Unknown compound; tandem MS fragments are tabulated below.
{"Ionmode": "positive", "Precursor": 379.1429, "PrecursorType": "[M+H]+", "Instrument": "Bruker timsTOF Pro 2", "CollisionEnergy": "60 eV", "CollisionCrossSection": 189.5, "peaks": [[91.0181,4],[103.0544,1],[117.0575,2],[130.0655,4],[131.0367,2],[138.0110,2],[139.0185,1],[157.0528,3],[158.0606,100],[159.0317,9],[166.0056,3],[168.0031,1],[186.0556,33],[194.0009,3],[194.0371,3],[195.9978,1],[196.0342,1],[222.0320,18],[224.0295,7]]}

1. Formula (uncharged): C19H23ClN2O4
2. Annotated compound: ethyl 1-[4-chloro-3-(2-oxopyrrolidin-1-yl)benzoyl]piperidine-3-carboxylate
3. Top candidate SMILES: CCOC(=O)C1CCCN(C(=O)c2ccc(Cl)c(N3CCCC3=O)c2)C1
